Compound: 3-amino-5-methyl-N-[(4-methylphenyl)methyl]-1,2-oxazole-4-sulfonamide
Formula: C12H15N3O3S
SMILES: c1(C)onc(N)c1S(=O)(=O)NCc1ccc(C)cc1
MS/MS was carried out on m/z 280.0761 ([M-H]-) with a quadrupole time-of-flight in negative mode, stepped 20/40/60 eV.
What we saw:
63.963; 6 / 64.971; 12 / 97.041; 22 / 145.077; 15 / 161.003; 100 / 184.044; 21
280.077; 41
Collision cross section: 164.4
